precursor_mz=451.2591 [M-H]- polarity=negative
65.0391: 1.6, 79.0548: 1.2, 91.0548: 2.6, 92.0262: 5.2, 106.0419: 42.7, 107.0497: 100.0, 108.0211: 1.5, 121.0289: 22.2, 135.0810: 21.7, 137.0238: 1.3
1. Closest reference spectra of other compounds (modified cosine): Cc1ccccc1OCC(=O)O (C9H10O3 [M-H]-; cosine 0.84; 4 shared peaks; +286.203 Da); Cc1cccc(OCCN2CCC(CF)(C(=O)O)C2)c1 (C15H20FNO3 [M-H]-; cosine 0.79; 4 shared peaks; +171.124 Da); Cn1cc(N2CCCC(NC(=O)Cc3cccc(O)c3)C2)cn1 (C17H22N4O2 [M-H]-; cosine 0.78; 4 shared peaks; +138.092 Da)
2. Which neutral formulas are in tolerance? C27H36N2O4 (-2.5 ppm), C27H42ClFS (-3.5 ppm), C19H37FN4O7 (+3.9 ppm); 44 CHNOPSFCl formulas within 5 ppm
3. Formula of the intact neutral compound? C27H36N2O4
4. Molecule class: Phenylpiperidines
5. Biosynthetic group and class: Terpenoids / Diterpenoids
6. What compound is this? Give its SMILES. C(=O)(O)c1ccc(CC(=O)NC(CC(C)C)c2ccccc2N2CCCCC2)cc1OCC
7. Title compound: Repaglinide
8. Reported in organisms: Salvia regla
9. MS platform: Orbitrap ID-X
10. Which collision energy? NCE 60%
